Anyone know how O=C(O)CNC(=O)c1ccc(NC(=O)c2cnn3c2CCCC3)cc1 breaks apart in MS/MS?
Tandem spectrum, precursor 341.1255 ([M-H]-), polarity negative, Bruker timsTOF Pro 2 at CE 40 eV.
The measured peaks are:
92.0508/29 <C6H6N->;93.0448/2 <C5H5N2->;100.0044/4 <C3H2NO3->;118.0393/2;119.0607/14 <C7H7N2->;121.0771/100 <C7H9N2->;122.0614/6 <C7H8NO->;132.0459/4 <C8H6NO->;147.0569/6 <C8H7N2O->;149.0722/65 <C8H9N2O->;173.0353/4 <C9H5N2O2->;175.0523/3 <C9H7N2O2->;184.0522/6 <C10H6N3O->;239.1073/2;240.1138/81 <C14H14N3O->;270.1272/6 <C15H16N3O2->
CCS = 196.3
